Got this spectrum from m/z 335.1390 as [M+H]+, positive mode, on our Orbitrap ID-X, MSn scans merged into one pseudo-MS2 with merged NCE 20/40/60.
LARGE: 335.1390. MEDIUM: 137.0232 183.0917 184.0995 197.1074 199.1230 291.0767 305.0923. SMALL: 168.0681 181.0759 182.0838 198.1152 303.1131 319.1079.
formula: C20H18N2O3
smiles: CC(C)c1oc2cc(O)ccc2c(=O)c1-c1nc2ccccc2n1C
